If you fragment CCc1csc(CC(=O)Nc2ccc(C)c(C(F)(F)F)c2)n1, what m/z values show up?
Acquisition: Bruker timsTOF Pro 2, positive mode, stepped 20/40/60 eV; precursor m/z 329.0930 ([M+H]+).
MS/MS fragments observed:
Mass | 126.038 | 329.093 | 99.026 | 85.011 | 154.033 | 86.018 | 311.083 | 70.995 | 128.035 | 93.057 | 176.069 | 65.039
relative abundance | 100 | 56 | 15 | 13 | 12 | 10 | 5 | 5 | 5 | 4 | 3 | 3
ann | C6H8NS+ | C15H16F3N2OS+ | - | - | C7H8NOS+ | - | C15H14F3N2S+ | - | - | - | C8H9F3N+ | -
